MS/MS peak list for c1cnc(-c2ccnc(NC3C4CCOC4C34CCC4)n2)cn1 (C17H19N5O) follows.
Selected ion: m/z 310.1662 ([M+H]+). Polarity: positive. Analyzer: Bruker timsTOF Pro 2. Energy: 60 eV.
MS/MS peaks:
77.0399 75.7% (C6H5+); 79.0297 9.4% (C4H3N2+); 79.0553 75.4% (C6H7+); 81.0711 26.6% (C6H9+); 91.0550 100.0% (C7H7+); 93.0705 7.7% (C7H9+); 95.0497 11.3% (C6H7O+); 105.0452 31.8%; 105.0707 9.1% (C8H9+); 106.0404 15.9% (C5H4N3+); 109.0653 10.7% (C7H9O+); 132.0562 31.5%; 133.0638 53.2% (C9H9O+); 147.0666 8.1%; 157.0518 31.4% (C8H5N4+); 158.0594 9.3%; 159.0673 6.6% (C8H7N4+); 174.0779 56.4% (C8H8N5+); 224.0955 7.6% (C12H10N5+)
